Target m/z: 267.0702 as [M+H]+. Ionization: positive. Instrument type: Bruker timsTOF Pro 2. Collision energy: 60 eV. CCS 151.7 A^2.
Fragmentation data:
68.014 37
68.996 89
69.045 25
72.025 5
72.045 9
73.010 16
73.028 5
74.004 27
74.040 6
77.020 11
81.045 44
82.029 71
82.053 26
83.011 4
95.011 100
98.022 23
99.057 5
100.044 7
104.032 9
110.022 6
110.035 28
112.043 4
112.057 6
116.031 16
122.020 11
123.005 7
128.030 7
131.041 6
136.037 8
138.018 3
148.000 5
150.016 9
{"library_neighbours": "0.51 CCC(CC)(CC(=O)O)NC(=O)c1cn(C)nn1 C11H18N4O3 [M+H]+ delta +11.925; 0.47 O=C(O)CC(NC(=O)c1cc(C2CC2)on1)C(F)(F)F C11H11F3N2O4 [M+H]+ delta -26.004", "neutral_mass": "266.0627", "candidate_formulas": "C8H9F3N4O3 (+0.9 ppm), C5H10F4N4O4 (-3.4 ppm), C11H17ClFO2P (-3.6 ppm), C6H6F4N8 (-8.4 ppm); 31 CHNOPSFCl formulas within 10 ppm", "formula": "C8H9F3N4O3", "fragments": "110.035 C4H4N3O+; 95.011 C3H2F3+; 68.996 C3HO2+", "smiles": "Cn1cc(C(=O)NC(CC(=O)O)C(F)(F)F)nn1"}
